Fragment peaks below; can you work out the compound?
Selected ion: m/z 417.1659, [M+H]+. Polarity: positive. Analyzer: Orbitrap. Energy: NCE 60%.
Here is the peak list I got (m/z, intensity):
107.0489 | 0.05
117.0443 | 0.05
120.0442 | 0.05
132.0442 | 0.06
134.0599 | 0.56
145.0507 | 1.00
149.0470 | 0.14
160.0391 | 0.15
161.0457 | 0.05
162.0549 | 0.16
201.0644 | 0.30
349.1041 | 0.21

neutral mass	416.1597
formula	C22H20N6O3
groups	lactam, benzene ring
smiles	O=C1COc2ccccc2N1Cc1nc(-c2ccc3c(c2)nnn3C2CCCC2)no1
